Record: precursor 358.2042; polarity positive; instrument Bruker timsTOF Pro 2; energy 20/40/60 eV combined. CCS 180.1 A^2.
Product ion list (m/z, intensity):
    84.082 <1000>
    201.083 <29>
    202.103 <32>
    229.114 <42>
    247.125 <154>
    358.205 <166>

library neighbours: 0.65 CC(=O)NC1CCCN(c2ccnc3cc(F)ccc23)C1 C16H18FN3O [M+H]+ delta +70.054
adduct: [M+H]+
neutral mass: 357.1965
formula: C19H24FN5O
fragments: 84.082 C5H10N+
smiles: c1(F)cccc(C2C(C)CCN2C(=O)c2cn(C3CCCNC3)nn2)c1
